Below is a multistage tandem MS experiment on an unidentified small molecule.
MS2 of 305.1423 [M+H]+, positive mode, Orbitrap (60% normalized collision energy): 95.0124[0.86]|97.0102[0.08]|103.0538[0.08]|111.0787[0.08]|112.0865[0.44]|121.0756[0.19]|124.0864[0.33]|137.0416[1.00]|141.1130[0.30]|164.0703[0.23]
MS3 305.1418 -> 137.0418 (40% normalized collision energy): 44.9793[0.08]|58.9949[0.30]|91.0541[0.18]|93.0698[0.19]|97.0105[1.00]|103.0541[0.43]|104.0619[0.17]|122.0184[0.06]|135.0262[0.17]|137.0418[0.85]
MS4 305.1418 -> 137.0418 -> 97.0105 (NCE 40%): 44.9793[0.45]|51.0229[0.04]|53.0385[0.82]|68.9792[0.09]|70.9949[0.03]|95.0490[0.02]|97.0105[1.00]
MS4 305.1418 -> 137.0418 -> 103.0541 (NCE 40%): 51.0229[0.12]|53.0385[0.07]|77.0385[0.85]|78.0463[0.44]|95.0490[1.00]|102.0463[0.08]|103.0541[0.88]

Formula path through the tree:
C15H21N4OS+ -(C7H12N4O)-> C8H9S+ -(C3H4)-> C5H5S+
C15H21N4OS+ -(C7H12N4O)-> C8H9S+ -(H2S)-> C8H7+
{"formula": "C15H20N4OS", "smiles": "CC(CNC(=O)C1CCCc2sccc21)c1nncn1C"}
